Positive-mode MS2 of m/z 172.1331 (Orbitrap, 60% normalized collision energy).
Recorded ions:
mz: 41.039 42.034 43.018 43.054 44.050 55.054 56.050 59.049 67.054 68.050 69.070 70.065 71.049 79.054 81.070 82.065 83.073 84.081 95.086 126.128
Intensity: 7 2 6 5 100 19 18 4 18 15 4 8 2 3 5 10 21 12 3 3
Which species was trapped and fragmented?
[M+H]+
Precursor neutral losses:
C4H8O2 (C4H8O2) to 84.081
What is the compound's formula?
C9H17NO2
Connectivity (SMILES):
C1CNCC(C(C)(C)C(=O)O)C1
